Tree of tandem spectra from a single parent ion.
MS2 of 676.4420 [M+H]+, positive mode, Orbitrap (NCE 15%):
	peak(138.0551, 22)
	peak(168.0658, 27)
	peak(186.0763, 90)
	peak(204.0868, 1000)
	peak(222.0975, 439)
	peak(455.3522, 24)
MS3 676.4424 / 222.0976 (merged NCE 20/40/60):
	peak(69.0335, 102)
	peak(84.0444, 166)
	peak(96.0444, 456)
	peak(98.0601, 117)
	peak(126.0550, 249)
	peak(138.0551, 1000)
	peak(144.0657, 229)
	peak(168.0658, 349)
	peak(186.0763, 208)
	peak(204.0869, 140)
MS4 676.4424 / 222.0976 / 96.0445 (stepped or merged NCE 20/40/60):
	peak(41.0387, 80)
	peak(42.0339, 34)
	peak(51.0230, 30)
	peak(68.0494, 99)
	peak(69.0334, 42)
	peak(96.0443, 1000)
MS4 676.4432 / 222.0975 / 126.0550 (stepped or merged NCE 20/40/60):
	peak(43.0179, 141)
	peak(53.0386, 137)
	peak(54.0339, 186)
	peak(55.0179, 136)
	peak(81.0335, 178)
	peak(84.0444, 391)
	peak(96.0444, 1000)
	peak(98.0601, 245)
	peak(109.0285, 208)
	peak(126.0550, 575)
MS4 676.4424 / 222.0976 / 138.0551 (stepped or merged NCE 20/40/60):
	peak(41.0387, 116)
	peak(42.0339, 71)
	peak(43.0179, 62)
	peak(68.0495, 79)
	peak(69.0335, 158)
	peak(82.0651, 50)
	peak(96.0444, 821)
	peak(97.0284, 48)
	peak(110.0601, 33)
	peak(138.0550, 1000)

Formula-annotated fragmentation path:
C38H62NO9+, minus C30H46O3 gives C8H16NO6+, minus C3H10O5 gives C5H6NO+
C38H62NO9+, minus C30H46O3 gives C8H16NO6+, minus C2H8O4 gives C6H8NO2+
C38H62NO9+, minus C30H46O3 gives C8H16NO6+, minus CH8O4 gives C7H8NO2+
Formula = C38H61NO9
Class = Terpene glycosides
Smiles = CC(=O)NC1C(OC2CCC3(C)C(CCC4(C)C3CC=C3C5CC(C)(C)CCC5(C(=O)O)C(O)CC34C)C2(C)C)OC(CO)C(O)C1O
